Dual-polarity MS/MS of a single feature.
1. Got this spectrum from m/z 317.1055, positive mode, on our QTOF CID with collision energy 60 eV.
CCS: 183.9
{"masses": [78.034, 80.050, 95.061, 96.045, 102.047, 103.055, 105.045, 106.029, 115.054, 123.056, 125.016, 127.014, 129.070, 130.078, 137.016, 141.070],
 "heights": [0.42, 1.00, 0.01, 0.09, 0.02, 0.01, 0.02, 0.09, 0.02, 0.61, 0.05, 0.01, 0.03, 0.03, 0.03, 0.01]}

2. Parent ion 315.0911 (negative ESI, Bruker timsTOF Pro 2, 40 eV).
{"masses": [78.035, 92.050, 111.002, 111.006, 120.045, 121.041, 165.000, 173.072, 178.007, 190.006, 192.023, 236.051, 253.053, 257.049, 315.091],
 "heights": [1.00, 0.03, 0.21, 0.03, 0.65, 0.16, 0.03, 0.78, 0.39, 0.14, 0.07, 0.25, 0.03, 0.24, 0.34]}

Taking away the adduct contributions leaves 316.0982 from 317.1055 as [M+H]+, 316.0984 from 315.0911 as [M-H]-.
Formula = C17H17ClN2O2
Fragments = from the [M-H]- precursor, 257.049 C14H10ClN2O-; 236.051 C12H11ClNO2-; 178.007 C9H5ClNO-; 173.072 C10H9N2O-; 78.035 C5H4N-
Smiles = Clc1ccc(C2(NC(=O)c3cccnc3)CCOCC2)cc1
Name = N-[4-(4-chlorophenyl)oxan-4-yl]pyridine-3-carboxamide
